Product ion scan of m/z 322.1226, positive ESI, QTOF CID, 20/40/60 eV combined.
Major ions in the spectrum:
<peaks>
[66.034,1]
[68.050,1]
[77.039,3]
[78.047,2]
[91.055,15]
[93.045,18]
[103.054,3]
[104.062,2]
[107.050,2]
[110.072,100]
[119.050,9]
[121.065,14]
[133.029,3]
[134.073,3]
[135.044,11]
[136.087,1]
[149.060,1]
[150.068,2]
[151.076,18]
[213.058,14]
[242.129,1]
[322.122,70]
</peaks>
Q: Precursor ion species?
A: [M+H]+
Q: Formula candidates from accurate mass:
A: C15H17ClFN5 (-1.0 ppm), C15H19N3O3S (+1.9 ppm), C7H15F4N7O3 (-6.0 ppm), C15H22ClF2NS (+7.4 ppm), C13H18F3N3OS (+9.5 ppm); 51 CHNOPSFCl formulas within 10 ppm
Q: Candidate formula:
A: C15H19N3O3S
Q: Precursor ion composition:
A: C15H20N3O3S+
Q: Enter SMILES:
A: COc1cc(C(C)Nc2nccc(C)n2)ccc1S(C)(=O)=O
